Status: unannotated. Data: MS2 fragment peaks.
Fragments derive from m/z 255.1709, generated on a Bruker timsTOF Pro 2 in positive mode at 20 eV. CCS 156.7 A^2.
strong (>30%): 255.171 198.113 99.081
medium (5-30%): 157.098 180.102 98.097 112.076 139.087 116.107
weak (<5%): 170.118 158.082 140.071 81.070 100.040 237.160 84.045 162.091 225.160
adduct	[M+H]+
formula	C13H22N2O3
smiles	CCN1CC(C(=O)NC2(C)CCOC2C)CC1=O
name	N-(2,3-dimethyloxolan-3-yl)-1-ethyl-5-oxopyrrolidine-3-carboxamide
